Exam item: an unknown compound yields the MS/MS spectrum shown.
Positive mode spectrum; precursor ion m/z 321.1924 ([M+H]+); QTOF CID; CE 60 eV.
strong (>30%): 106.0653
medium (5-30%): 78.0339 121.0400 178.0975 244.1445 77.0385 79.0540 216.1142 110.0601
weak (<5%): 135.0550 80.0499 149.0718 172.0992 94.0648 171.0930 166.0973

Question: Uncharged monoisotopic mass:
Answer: 320.1848
Question: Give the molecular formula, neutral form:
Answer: C16H24N4O3
Question: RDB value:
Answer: 7
Question: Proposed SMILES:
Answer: CCNC(=O)c1ccc(N2CCCC(O)(CC(=O)NC)C2)nc1
